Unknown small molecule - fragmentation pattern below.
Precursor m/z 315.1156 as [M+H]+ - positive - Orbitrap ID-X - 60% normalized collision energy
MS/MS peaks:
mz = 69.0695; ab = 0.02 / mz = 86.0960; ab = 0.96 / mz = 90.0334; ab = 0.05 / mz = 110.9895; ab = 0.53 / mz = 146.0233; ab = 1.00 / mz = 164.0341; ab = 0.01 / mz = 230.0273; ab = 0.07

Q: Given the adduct [M+H]+, what is the neutral mass? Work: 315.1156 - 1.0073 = 314.1083 Da.
5 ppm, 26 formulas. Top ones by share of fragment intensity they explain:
C17H18N2O2S -1.8 ppm, 100%
C9H20ClFN6OS -2.7 ppm, 78%
C10H15FN8OS +3.1 ppm, 97%
C10H18N8S2 -4.0 ppm, 80%
Candidate C17H18N2O2S preferred (-1.8 ppm, RDBE 10); candidates such as C10H15FN8OS achieve the same coverage only with more heteroatom kinds.
MS2 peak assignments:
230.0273 C12H8NO2S+, loss of piperidine (C5H11N)
146.0233 C8H4NO2+, loss of C9H15NS
110.9895 C5H3OS+, loss of C12H16N2O
90.0334 C6H4N+, loss of C11H15NO2S
86.0960 C5H12N+, loss of C12H7NO2S
Proposed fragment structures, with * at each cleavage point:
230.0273 *C(=O)c1ccccc1NC(=O)c1cccs1
146.0233 *C(=O)Nc1ccccc1C(*)=O
110.9895 *C(=O)c1cccs1
90.0334 *Nc1ccccc1*
Answer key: N-[2-(1-piperidinylcarbonyl)phenyl]-2-thiophenecarboxamide (C17H18N2O2S); SMILES O=C(Nc1ccccc1C(=O)N1CCCCC1)c1cccs1
